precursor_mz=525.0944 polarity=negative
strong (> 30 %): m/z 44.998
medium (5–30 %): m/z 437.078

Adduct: [M+HCOO]-
Formula: C20H24N4O4S3
Fragments: 437.078 C18H21N4O3S3-
Rdbe: 11
Smiles: Cc1nc(-c2cc(S(=O)(=O)N3CCC(C(=O)NCCc4cccs4)CC3)c(C)s2)no1
Instrument: Orbitrap ID-X
Collision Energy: NCE 20
